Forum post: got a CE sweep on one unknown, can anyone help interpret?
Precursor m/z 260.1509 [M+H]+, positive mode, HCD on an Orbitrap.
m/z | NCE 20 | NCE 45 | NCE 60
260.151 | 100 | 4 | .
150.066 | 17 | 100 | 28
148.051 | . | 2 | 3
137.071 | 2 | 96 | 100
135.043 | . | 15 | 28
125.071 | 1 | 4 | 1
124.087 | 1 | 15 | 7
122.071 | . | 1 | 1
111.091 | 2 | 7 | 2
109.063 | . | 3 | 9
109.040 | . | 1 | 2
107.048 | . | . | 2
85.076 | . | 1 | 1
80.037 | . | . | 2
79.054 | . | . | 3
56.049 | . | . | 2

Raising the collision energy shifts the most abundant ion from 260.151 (C13H18N5O+) to 137.071 (C7H9N2O+).
- Main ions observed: 150.066 C7H8N3O+, 137.071 C7H9N2O+, 135.043 C6H5N3O+, 124.087 C6H10N3+
- So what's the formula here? C13H17N5O
- Propose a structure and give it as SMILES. CNc1ccc(NC(=O)c2c(C)nn(C)c2C)cn1
